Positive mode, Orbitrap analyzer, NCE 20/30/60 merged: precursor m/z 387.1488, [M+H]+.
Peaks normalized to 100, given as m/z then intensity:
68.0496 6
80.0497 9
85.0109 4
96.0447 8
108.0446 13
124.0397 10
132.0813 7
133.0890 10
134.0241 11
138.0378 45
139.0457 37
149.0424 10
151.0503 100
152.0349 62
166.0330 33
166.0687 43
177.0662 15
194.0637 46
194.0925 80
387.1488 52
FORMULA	C19H22N4O3S
SMILES	Cc1nc(C2CCC2)sc1CC(=O)N1CC2CC1C2c1ocnc1C(N)=O
